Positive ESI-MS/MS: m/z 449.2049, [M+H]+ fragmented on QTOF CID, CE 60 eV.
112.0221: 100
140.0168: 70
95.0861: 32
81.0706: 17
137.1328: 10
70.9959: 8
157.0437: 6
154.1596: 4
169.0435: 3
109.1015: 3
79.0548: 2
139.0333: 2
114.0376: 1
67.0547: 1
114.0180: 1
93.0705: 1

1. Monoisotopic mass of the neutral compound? 448.1967
2. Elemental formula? C22H32N4O2S2
3. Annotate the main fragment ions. 140.0168 C6H6NOS+, 137.1328 C10H17+, 112.0221 C5H6NS+, 95.0861 C7H11+, 81.0706 C6H9+
4. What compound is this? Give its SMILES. Cc1nc(CC(=O)NCC2(C)CC(NC(=O)Cc3csc(C)n3)CC(C)(C)C2)cs1
